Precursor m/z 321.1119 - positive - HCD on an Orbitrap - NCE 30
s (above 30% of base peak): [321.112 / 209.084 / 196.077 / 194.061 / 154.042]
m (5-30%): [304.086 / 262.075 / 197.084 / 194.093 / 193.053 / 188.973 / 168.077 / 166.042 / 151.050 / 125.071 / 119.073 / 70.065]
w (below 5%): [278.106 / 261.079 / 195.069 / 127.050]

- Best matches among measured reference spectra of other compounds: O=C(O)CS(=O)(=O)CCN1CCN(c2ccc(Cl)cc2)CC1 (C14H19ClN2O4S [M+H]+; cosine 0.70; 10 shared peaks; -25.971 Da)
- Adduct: [M+H]+
- Which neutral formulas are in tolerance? C15H17ClN4O2 (+1.9 ppm), C9H21FN2O7S (-2.3 ppm), C10H22FO8P (+3.1 ppm), C10H18Cl2N8 (+4.6 ppm); 36 CHNOPSFCl formulas within 5 ppm
- Deduce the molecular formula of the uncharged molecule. C15H17ClN4O2
- Ring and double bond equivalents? 9
- Connectivity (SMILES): O=c1cc(CN2CCN(c3ccc(Cl)cc3)CC2)[nH]c(=O)[nH]1
